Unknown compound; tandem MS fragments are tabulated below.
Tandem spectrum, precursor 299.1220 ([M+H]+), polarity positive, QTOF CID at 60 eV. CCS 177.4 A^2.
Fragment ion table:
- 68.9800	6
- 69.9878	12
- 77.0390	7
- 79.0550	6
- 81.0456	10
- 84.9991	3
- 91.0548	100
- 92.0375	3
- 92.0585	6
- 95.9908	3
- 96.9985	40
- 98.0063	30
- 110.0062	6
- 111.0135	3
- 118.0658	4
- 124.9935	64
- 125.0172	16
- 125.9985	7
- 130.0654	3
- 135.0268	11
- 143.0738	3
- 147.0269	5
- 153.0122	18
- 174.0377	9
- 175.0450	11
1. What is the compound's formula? C17H18N2OS
2. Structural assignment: O=C(c1cnc(Cc2ccccc2)s1)N1CC(C2CC2)C1
